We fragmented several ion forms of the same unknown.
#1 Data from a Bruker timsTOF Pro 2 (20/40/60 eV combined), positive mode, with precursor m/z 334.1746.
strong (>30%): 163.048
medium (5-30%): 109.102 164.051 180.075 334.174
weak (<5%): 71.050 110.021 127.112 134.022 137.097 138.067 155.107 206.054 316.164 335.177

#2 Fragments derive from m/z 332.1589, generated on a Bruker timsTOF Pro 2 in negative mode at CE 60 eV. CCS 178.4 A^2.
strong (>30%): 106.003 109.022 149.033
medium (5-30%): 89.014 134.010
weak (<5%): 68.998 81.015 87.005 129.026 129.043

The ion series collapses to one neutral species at 333.1673 from 334.1746 as [M+H]+; 333.1662 from 332.1589 as [M-H]-.
Q: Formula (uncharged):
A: C15H22F3N3O2
Q: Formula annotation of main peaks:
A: from the [M+H]+ precursor, 180.075 C6H9F3N3+, 163.048 C6H6F3N2+, 155.107 C9H15O2+, 127.112 C8H15O+, 109.102 C8H13+
Q: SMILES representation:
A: CC(C)C1OCCCC1C(=O)NCc1cn(C)nc1C(F)(F)F
